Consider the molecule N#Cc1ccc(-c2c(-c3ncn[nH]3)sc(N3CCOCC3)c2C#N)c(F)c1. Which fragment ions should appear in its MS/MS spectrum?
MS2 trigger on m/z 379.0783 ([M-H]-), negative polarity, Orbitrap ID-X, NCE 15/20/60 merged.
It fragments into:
290.013 (999), 359.070 (636), 274.018 (146), 203.036 (110), 235.008 (91), 262.018 (91), 315.045 (77), 229.039 (68), 57.975 (46), 81.975 (39), 288.031 (39), 302.049 (32), 247.007 (30), 329.060 (26), 215.036 (23)
